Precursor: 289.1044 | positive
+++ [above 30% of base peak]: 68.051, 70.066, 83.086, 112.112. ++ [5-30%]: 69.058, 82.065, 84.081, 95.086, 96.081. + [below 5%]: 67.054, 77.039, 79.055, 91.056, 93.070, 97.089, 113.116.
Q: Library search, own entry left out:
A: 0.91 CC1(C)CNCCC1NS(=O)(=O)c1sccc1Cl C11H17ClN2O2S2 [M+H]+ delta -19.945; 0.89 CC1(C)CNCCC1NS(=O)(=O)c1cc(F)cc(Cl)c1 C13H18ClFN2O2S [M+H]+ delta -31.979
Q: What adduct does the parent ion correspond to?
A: [M+H]+
Q: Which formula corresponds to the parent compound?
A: C12H20N2O2S2
Q: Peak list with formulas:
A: 112.112 C7H14N+, 83.086 C6H11+, 70.066 C4H8N+, 69.058 C4H7N+, 68.051 C4H6N+
Q: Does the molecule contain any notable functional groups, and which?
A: secondary amine, sulfonamide, piperidine, thiophene
Q: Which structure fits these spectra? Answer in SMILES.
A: Cc1csc(S(=O)(=O)NC2CCNCC2(C)C)c1
Q: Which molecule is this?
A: N-(3,3-dimethylpiperidin-4-yl)-4-methylthiophene-2-sulfonamide
Q: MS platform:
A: Bruker timsTOF Pro 2
Q: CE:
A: 60 eV
Q: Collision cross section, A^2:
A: 166.8
